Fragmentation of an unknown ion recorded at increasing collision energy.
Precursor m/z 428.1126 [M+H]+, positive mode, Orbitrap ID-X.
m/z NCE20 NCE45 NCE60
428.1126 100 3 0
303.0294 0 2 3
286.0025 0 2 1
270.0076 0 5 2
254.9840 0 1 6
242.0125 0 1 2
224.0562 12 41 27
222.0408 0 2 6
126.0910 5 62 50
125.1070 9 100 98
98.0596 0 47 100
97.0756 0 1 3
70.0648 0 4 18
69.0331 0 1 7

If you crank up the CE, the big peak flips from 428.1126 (C18H26N3O3S3+) to 98.0596 (C5H8NO+).
- Exercise: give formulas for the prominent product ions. 224.0562 C11H14NS2+, 126.0910 C7H12NO+, 125.1070 C7H13N2+, 98.0596 C5H8NO+, 70.0648 C4H8N+
- what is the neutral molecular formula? C18H25N3O3S3
- Structural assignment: CC(C)(C)c1csc(-c2csc(S(=O)(=O)NCCCN3CCCC3=O)c2)n1
